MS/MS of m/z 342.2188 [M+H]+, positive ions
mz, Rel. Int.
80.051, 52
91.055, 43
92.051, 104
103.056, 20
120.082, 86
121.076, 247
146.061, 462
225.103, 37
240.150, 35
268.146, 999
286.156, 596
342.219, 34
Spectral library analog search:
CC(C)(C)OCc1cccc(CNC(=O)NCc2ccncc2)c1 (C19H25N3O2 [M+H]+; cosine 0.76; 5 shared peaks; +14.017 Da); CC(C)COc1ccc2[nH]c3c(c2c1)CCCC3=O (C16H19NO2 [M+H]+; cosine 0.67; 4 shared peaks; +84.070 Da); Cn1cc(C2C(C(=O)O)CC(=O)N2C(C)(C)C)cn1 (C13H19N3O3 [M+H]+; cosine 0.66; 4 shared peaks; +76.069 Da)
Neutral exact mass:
341.2103
Formulas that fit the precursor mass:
C12H29ClFN7O (+2.7 ppm), C20H27N3O2 (+3.5 ppm), C13H32FN5S2 (+9.4 ppm); 28 CHNOPSFCl formulas within 10 ppm
Elemental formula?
C20H27N3O2
Which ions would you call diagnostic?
91.055 = benzyl/tropylium
Structure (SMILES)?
CN(Cc1ccncc1)C(=O)NCc1cccc(COC(C)(C)C)c1
Common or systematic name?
1-({3-[(tert-butoxy)methyl]phenyl}methyl)-3-methyl-3-[(pyridin-4-yl)methyl]urea
Instrument:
Bruker timsTOF Pro 2
CE:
20/40/60 eV combined
CCS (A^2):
175.1
